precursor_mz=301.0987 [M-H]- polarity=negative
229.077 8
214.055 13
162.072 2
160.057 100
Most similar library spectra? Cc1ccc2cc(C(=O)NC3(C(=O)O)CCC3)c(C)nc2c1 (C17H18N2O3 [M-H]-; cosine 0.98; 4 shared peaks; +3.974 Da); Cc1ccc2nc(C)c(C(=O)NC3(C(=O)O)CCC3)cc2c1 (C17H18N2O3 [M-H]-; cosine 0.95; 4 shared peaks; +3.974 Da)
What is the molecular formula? C16H15FN2O3
Exercise: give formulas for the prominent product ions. 214.055 C12H7FN2O-, 160.057 C10H7FN-
From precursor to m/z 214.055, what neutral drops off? C4H7O2
Compute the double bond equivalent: 10
Annotated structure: Cc1nc2cc(F)ccc2cc1C(=O)NC1(C(=O)O)CCC1
Instrument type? Bruker timsTOF Pro 2
Which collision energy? 40 eV
CCS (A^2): 175.0
